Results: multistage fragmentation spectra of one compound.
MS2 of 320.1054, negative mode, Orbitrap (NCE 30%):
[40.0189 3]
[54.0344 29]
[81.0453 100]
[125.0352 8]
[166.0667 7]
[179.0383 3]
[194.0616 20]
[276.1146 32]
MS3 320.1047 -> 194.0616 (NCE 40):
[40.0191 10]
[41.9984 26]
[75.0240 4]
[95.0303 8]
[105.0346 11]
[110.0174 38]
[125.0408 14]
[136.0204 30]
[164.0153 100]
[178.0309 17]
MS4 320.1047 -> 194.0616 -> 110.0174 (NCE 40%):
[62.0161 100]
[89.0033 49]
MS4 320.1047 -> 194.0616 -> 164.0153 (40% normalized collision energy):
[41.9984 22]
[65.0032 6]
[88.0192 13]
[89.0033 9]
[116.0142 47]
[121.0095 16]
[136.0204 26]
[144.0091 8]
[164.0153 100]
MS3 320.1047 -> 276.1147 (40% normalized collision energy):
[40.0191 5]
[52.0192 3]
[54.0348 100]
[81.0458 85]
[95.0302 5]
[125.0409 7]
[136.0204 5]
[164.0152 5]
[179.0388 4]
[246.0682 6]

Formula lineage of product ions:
C15H15FN3O4- -(CO2)-> C14H15FN3O2-
- What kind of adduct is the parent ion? [M-H]-
- Which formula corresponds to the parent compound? C15H16FN3O4
- SMILES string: c1(F)cc(C(C)NC(=O)c2c(C(=O)O)cnn2C)ccc1OC
